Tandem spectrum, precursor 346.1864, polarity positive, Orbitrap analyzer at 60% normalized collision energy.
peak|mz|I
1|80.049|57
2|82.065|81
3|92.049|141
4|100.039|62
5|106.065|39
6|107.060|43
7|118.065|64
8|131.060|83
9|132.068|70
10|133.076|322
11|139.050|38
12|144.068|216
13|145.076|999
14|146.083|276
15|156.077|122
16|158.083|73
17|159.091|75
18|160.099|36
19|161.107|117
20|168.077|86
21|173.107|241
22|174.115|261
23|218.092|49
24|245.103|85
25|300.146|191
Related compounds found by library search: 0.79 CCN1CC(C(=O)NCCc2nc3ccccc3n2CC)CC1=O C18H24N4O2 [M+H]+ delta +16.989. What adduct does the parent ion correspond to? [M+H]+. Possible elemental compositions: C12H24ClN9O (-0.3 ppm), C17H23N5O3 (-2.8 ppm), C16H31Cl2F2N (-3.0 ppm), C10H28N5O6P (+4.1 ppm); 18 CHNOPSFCl formulas within 5 ppm. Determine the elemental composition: C17H23N5O3. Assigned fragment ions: 174.115 C11H14N2+; 173.107 C11H13N2+; 146.083 C9H10N2+; 145.076 C9H9N2+; 133.076 C8H9N2+. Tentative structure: COc1cc(OC)nc(NCc2ccnc(N3CCCC(O)C3)c2)n1.
